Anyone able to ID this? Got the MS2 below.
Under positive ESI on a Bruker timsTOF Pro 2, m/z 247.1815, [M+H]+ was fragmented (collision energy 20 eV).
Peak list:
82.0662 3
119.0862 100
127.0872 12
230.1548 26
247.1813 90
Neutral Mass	246.1732
Formula	C15H22N2O
Name	(3S,4S)-1-[(3-ethylphenyl)methyl]-4-methylpyrrolidine-3-carboxamide
Smiles	CCc1cccc(CN2CC(C)C(C(N)=O)C2)c1
